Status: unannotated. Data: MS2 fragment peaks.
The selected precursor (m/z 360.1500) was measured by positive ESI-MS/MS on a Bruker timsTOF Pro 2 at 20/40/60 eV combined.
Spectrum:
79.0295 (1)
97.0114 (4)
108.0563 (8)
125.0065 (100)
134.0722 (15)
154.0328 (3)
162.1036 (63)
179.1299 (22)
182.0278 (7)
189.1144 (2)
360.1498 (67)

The [M+H]+ assignment implies a neutral mass of 360.1500 - 1.0073 = 359.1427 Da.
Of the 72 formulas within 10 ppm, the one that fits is C17H21N5O2S (+3.1 ppm, RDBE 10).
Major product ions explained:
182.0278 C8H8NO2S+, loss of C9H14N4
179.1299 C9H15N4+, loss of C8H7NO2S
162.1036 C9H12N3+, loss of C8H10N2O2S
154.0328 C7H8NOS+, loss of C10H14N4O
134.0722 C7H8N3+, loss of C10H14N2O2S
125.0065 C6H5OS+, loss of C11H17N5O
108.0563 C5H6N3+, loss of C12H16N2O2S
97.0114 C5H5S+, loss of C12H17N5O2
For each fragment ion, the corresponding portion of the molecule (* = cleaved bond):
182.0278 *C(=O)CNC(=O)c1ccc(C)s1
179.1299 *NC1CCCN(c2ncccn2)C1
162.1036 *C1CCCN(c2ncccn2)C1
154.0328 *CNC(=O)c1ccc(C)s1
Record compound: 2-[(5-methylthiophen-2-yl)formamido]-N-[1-(pyrimidin-2-yl)piperidin-3-yl]acetamide [C17H21N5O2S] Cc1ccc(C(=O)NCC(=O)NC2CCCN(c3ncccn3)C2)s1
